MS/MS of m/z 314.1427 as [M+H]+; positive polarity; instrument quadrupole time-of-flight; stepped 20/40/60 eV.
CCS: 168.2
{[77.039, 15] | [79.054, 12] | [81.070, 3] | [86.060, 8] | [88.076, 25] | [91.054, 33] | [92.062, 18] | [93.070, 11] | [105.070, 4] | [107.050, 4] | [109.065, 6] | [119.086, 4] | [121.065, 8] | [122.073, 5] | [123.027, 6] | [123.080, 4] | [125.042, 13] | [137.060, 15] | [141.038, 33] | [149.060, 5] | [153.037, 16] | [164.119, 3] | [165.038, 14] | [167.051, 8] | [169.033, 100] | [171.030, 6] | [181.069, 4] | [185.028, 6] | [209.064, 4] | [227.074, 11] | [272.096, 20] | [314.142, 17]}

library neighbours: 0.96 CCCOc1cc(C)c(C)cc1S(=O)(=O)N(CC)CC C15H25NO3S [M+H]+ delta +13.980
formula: C15H23NO4S
diagnostic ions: 77.039 = phenyl
smiles: CCCOc1cc(C)c(C)cc1S(=O)(=O)N1CCOCC1
